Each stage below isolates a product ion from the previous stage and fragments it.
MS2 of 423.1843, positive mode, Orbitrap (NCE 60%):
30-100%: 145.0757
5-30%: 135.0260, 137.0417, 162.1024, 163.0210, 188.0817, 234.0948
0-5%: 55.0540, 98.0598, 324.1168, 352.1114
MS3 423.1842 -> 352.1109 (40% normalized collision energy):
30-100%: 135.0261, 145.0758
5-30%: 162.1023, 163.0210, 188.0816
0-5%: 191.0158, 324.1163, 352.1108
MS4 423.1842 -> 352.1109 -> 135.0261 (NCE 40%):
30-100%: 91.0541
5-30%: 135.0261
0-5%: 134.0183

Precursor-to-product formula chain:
C23H27N4O2S+ -(C4H9N)-> C19H18N3O2S+ -(C11H11N3O2)-> C8H7S+
- Which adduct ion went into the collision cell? [M+H]+
- Which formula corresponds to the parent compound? C23H26N4O2S
- Structure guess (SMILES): Cn1c(CNC(=O)C2CCc3sc(C(=O)N4CCCC4)cc3C2)nc2ccccc21
